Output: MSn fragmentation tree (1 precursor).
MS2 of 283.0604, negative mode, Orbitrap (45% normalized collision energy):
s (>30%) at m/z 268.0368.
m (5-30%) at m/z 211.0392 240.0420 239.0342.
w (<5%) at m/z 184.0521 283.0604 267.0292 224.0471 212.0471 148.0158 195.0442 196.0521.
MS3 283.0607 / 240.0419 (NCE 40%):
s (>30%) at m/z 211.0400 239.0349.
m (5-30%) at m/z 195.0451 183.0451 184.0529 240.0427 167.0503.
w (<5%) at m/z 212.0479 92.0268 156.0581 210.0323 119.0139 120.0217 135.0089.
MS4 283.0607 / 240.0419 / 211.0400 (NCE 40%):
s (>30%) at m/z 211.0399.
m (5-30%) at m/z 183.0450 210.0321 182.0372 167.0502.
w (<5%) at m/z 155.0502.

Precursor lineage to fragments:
C16H11O5-, minus C2H3O gives C14H8O4-, minus CHO gives C13H7O3-
1. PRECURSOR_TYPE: [M-H]-
2. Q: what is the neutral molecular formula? C16H12O5
3. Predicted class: Phenylpropanoids and polyketides / Isoflavonoids
4. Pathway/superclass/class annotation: Shikimates and Phenylpropanoids / Isoflavonoids
5. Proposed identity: 3'-Methoxydaidzein
6. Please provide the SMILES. COc1cc(-c2coc3cc(O)ccc3c2=O)ccc1O
